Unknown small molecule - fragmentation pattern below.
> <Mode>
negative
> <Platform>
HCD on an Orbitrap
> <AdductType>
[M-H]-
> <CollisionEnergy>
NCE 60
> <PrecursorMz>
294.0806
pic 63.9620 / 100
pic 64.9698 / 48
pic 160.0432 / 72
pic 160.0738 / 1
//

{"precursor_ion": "C14H16NO4S-", "fragments": "160.0432 C6H10NO2S-, 64.9698 HO2S-, 63.9620 O2S-", "formula": "C14H17NO4S", "smiles": "Cc1ccc(S(=O)(=O)N2CC3CCC2C3)cc1C(=O)O"}
